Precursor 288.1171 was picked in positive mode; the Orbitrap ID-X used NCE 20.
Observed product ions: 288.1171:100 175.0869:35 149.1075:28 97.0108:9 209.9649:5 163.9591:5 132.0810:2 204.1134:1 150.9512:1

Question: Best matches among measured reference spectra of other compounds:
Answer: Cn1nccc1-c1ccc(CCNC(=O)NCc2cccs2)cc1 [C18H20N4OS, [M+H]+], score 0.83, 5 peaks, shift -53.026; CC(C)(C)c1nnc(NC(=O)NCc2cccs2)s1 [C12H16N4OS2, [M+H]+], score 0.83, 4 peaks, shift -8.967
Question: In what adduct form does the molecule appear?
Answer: [M+H]+
Question: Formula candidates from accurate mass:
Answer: C10H20F2NO4P (+0.1 ppm), C12H18FN3O2S (-1.9 ppm), C15H17N3OS (+2.1 ppm), C13H22NO2PS (-3.7 ppm); 14 CHNOPSFCl formulas within 5 ppm
Question: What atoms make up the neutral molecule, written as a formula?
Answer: C15H17N3OS
Question: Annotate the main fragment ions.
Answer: 175.0869 C10H11N2O+; 149.1075 C9H13N2+; 97.0108 C5H5S+
Question: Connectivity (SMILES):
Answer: O=C(NCc1ccsc1)N1CCCC1c1cccnc1
